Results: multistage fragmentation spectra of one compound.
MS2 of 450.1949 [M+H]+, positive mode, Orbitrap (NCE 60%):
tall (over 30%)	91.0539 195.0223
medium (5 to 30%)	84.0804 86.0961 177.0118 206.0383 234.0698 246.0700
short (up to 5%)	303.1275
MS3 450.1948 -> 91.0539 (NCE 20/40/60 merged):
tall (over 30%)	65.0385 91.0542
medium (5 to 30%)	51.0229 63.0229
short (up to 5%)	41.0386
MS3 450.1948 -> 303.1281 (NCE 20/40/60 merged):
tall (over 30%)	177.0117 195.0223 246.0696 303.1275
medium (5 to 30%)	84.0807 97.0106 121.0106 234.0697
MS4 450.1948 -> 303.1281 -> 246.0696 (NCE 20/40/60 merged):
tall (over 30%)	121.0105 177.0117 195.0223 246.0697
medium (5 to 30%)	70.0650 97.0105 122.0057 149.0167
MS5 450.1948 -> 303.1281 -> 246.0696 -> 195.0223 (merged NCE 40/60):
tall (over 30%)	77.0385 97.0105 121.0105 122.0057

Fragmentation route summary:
C24H28N5O2S+ -(C17H21N5O2S)-> C7H7+
C24H28N5O2S+ -(C9H9NO)-> C15H19N4OS+ -(C3H7N)-> C12H12N3OS+
{"formula": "C24H27N5O2S", "smiles": "O=C(c1cc(-c2cccs2)[nH]n1)N1CCCN(C2CCN(Cc3ccccc3)C2=O)CC1", "name": "1-BENZYL-3-{4-[3-(THIOPHEN-2-YL)-1H-PYRAZOLE-5-CARBONYL]-1,4-DIAZEPAN-1-YL}PYRROLIDIN-2-ONE"}
